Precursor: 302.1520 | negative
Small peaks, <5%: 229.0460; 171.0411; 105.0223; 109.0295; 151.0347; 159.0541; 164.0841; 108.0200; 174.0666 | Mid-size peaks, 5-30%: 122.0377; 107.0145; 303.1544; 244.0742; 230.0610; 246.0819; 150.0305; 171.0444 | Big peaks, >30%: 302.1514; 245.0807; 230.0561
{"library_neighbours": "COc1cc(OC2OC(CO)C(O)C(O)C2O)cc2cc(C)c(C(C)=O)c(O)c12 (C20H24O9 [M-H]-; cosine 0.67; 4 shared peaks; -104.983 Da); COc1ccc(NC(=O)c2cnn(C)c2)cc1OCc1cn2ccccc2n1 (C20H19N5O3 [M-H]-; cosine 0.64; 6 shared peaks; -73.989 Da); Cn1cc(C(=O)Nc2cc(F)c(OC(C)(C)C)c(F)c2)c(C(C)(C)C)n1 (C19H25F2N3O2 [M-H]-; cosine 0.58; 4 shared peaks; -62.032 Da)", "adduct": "[M-H]-", "neutral_mass": "303.1583", "formula": "C16H21N3O3", "precursor_ion": "C16H20N3O3-", "fragments": "245.0807 C12H11N3O3-; 244.0742 C12H10N3O3-; 230.0561 C11H8N3O3-; 171.0444 C11H7O2-; 122.0377 C5H4N3O-", "groups": "amide; methoxy; benzene ring; pyrazole", "smiles": "COc1cc(C(=O)Nc2cnn(C)c2)ccc1OCC(C)C", "name": "3-methoxy-N-(1-methyl-1H-pyrazol-4-yl)-4-(2-methylpropoxy)benzamide", "instrument": "Bruker timsTOF Pro 2", "collision_energy": "20/40/60 eV combined", "ccs": "184.8"}
